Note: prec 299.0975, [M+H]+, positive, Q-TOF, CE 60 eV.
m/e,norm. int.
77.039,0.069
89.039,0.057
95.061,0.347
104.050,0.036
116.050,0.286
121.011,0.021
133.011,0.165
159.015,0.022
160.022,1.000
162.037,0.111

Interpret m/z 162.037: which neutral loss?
C6H7N3O
Formula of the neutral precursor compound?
C15H14N4OS
What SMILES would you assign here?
C(NC(=O)c1cnc(-c2ccccc2)s1)c1cc(C)n[nH]1
